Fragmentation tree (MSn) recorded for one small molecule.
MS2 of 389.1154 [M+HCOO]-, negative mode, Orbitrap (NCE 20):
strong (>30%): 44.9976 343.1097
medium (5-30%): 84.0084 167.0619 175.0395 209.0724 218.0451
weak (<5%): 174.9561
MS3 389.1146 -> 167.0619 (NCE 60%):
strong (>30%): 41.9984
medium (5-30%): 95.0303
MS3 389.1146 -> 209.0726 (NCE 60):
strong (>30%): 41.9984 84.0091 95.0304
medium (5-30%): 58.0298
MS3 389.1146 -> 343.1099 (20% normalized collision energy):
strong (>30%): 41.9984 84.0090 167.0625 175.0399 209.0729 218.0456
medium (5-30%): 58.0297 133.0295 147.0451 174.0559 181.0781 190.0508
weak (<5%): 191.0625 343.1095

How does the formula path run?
C19H18FN2O6- -(C6H9FO5)-> C13H9N2O-
C19H18FN2O6- -(CH2O2)-> C18H16FN2O4-
1. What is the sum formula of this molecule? C18H17FN2O4
2. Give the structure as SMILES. O=C(NCc1ccc(F)cc1)NCC(O)c1ccc(-c2ccco2)o1
